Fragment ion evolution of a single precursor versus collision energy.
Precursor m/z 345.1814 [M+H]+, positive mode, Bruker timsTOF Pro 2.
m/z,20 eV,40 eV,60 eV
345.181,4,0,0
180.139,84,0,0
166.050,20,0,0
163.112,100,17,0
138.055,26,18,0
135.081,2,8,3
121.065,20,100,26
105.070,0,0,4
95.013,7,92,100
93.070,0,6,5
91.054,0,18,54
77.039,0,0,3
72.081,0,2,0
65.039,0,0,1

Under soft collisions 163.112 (C11H15O+) leads; under hard collisions 95.013 (C5H3O2+) leads.
{"fragments": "180.139 C11H18NO+, 166.050 C8H8NO3+, 163.112 C11H15O+, 138.055 C7H8NO2+, 95.013 C5H3O2+, 91.054 C7H7+", "formula": "C19H24N2O4", "name": "2-[(furan-3-yl)formamido]-N-[2-(2-methoxyphenyl)-2-methylpropyl]propanamide", "smiles": "COc1ccccc1C(C)(C)CNC(=O)C(C)NC(=O)c1ccoc1"}
